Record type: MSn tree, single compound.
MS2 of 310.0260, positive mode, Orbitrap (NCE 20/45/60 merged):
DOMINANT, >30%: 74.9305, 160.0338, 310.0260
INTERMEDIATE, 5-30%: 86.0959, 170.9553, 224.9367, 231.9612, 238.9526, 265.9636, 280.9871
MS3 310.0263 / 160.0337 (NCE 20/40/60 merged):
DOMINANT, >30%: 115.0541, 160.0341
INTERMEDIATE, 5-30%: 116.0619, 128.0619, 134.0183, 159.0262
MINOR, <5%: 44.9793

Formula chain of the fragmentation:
C14H17BrNS+, minus C4H9BrN gives C10H8S+
adduct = [M+H-H2O]+
formula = C14H18BrNOS
smiles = CCN(CC)CC(O)c1cc2cc(Br)ccc2s1
